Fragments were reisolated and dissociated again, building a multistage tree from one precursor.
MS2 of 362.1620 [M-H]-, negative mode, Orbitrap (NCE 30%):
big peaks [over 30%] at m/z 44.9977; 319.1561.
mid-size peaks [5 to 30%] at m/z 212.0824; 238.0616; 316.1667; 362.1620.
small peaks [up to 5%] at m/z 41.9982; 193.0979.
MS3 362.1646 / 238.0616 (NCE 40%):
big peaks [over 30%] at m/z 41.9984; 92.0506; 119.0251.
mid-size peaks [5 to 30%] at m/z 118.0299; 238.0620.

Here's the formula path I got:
C20H20N5O2-, minus C7H12N2 gives C13H8N3O2-
1. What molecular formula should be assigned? C20H21N5O2
2. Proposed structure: CC(C)(C)c1cc(C(=O)Nc2cccc(C(=O)Nc3ccncc3)c2)n[nH]1
